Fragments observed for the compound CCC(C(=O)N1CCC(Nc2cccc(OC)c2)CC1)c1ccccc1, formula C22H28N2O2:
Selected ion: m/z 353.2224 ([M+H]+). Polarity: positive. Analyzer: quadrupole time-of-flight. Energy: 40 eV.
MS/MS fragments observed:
84.0810 (0.437) "C5H10N+"
91.0548 (1.000) "C7H7+"
119.0865 (0.319) "C9H11+"
124.0763 (0.047) "C7H10NO+"
230.1543 (0.027) "C15H20NO+"
